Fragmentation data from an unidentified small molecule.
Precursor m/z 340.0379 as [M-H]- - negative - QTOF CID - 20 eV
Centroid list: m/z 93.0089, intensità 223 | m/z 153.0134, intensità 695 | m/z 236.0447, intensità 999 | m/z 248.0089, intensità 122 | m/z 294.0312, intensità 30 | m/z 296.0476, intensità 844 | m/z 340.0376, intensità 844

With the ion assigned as [M-H]-, the free molecule has mass 340.0379 + 1.0073 = 341.0452.
Of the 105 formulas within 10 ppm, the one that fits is C14H10F3N3O2S (+1.7 ppm, RDBE 10).
Assign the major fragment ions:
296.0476 C13H9F3N3S-, loss of CO2
294.0312 C13H7F3N3S-, loss of CH2O2
248.0089 C11H4F2N3S-, loss of C3H5FO2
236.0447 C11H5F3N3-, loss of C3H4O2S
93.0089 C4HN2O-, loss of C10H8F3NOS
Hence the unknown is O=C(Nc1cccc(C(F)(F)F)c1)c1cnc2n(c1=O)CCS2, corresponding to C14H10F3N3O2S.
